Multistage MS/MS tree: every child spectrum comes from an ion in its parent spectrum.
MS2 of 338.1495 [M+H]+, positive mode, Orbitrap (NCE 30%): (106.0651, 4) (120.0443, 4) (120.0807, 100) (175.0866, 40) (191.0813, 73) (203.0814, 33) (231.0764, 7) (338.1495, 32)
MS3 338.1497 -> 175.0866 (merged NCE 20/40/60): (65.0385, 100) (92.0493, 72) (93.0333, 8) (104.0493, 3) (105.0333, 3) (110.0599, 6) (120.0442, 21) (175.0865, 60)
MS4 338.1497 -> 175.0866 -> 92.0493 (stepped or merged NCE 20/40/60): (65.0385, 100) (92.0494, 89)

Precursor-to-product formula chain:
C19H20N3O3+ -(C9H9NO2)-> C10H11N2O+ -(C4H5NO)-> C6H6N+
- Formula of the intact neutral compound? C19H19N3O3
- Identify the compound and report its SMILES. CCc1nnc(-c2cccc(OCC(=O)Nc3ccccc3C)c2)o1
